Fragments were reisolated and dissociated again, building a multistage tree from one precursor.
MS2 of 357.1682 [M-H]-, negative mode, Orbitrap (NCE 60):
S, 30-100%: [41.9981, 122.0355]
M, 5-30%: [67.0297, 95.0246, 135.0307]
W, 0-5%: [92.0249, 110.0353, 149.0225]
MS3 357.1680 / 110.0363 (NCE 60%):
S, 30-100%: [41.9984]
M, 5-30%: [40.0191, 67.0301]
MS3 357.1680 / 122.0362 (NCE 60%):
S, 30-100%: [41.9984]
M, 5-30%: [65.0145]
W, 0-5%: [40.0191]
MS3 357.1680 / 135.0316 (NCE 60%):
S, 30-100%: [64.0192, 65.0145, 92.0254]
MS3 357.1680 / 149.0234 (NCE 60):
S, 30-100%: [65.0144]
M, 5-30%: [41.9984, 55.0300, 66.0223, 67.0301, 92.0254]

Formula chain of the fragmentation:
C17H21N6O3-, minus C12H18N2O2 gives C5H3N4O-
{"formula": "C17H22N6O3", "smiles": "O=C(Cn1ncn2nccc2c1=O)NC1CC(=O)N(C2CCCCC2)C1"}
